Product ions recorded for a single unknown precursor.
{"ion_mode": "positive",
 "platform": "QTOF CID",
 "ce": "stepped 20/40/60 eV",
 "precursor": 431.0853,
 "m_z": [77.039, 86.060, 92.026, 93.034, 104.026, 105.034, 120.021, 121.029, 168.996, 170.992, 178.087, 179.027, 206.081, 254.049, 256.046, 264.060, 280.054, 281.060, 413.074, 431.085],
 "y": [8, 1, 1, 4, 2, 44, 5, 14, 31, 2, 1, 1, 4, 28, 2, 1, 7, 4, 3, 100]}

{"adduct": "[M+H]+", "formula": "C19H18N4O4S2", "smiles": "O=C(Nc1nc(-c2ccccn2)cs1)c1cccc(S(=O)(=O)N2CCOCC2)c1"}
